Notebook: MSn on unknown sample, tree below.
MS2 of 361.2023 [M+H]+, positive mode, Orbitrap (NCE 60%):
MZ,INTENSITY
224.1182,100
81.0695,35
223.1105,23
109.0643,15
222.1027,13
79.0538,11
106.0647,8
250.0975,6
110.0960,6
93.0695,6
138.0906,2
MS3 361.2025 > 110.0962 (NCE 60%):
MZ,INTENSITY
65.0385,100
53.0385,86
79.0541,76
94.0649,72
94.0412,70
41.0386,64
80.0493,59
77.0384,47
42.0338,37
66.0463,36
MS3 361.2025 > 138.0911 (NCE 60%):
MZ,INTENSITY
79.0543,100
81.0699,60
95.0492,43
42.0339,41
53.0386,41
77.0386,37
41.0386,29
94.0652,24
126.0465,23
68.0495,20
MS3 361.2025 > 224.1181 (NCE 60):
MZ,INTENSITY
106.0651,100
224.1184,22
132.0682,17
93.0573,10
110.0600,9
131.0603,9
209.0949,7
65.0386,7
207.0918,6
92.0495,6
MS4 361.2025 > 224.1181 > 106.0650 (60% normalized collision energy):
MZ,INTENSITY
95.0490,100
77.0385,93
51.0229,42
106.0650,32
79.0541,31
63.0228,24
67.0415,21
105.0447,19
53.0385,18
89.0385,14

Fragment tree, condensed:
C22H25N4O+ -(C15H13N3O)-> C7H12N+
C22H25N4O+ -(C14H13N3)-> C8H12NO+
C22H25N4O+ -(C8H11NO)-> C14H14N3+ -(C7H6N2)-> C7H8N+
1. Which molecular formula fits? C22H24N4O
2. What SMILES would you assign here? O=C(Nc1ccc(-c2cn3cccc(C)c3n2)cc1)C1CC12CCNCC2
